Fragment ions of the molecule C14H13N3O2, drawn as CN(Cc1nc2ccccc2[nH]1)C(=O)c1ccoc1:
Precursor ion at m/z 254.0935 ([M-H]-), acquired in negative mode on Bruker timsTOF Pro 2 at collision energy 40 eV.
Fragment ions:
67.019  41
117.046  21
124.041  100
130.053  11
131.061  12
142.041  7
158.071  5
160.088  31
167.062  16
169.076  6
196.052  8
210.067  6
211.074  10
CCS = 158.9
